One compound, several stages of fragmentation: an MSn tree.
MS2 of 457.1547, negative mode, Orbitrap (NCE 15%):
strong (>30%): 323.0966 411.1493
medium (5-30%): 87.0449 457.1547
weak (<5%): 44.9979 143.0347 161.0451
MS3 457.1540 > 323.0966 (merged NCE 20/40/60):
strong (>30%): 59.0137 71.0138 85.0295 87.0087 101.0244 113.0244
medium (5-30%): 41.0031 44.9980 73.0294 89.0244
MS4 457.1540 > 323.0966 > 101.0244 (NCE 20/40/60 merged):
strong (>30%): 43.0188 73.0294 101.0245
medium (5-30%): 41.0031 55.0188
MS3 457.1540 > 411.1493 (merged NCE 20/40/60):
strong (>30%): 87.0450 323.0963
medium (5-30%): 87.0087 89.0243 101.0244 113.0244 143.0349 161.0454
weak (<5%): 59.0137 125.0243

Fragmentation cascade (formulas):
C17H29O14- -(C5H10O4)-> C12H19O10- -(C8H14O7)-> C4H5O3-
C17H29O14- -(CH2O2)-> C16H27O12-
Q: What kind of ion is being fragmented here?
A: [M+HCOO]-
Q: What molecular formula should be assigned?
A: C16H28O12
Q: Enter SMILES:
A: CC(C)C(=O)OC1C(O)C(CO)OC(OC2OC(CO)C(O)C(O)C2O)C1O
